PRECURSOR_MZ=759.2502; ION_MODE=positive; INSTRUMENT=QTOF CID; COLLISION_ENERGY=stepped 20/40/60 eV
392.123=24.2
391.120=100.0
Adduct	[2M+Na]+
Neutral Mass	368.1307
Formula	C19H20N4O2S
Fragments	391.120 C19H20N4NaO2S+
Smiles	Cn1cc(-c2nc(C(=O)NC3CC(C)(C)Oc4ccccc43)cs2)cn1
